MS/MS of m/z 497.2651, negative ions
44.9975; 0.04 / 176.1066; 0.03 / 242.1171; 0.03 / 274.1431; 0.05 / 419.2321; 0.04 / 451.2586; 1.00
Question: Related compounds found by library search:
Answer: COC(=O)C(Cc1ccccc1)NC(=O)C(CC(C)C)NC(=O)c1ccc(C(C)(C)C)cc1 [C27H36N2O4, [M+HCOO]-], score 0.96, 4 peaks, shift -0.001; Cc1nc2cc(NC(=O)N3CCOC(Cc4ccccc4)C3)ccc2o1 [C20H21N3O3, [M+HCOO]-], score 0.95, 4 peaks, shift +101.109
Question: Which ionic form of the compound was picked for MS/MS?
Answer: [M+HCOO]-
Question: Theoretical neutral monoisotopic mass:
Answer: 452.2675
Question: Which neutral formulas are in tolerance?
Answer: C17H34F2N8O4 (-0.5 ppm), C19H37F5N2O4 (-1.0 ppm), C27H36N2O4 (-1.3 ppm), C18H38FN6O4P (-1.6 ppm), C20H41N2O7P (+3.9 ppm); 43 CHNOPSFCl formulas within 5 ppm
Question: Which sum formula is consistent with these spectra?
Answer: C27H36N2O4
Question: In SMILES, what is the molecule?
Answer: COC(=O)C(CC(C)C)NC(=O)C(Cc1ccccc1)NC(=O)c1ccc(C(C)(C)C)cc1
Question: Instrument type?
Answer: Orbitrap ID-X
Question: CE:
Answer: NCE 15
